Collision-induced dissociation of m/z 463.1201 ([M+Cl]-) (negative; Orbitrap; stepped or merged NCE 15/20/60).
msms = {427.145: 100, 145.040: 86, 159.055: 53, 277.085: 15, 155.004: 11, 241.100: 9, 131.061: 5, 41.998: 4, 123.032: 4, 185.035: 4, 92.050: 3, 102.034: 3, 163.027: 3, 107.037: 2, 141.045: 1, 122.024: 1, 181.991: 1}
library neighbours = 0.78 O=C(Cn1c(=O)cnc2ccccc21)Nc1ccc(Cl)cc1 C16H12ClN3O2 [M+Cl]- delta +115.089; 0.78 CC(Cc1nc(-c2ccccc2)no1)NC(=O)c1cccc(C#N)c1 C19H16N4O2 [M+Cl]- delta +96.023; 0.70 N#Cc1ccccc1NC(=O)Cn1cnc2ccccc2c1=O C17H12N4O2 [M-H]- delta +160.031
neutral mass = 428.1518
formula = C21H24N4O4S
fragments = 131.061 C8H7N2-, 92.050 C6H6N-, 41.998 CNO-
diagnostic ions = 41.998 = cyanate
groups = amide; sulfonamide; benzene ring; pyrimidine
smiles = CCCCN(C)S(=O)(=O)c1ccc(NC(=O)Cn2cnc3ccccc3c2=O)cc1
name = N-{4-[butyl(methyl)sulfamoyl]phenyl}-2-(4-oxoquinazolin-3(4H)-yl)acetamide
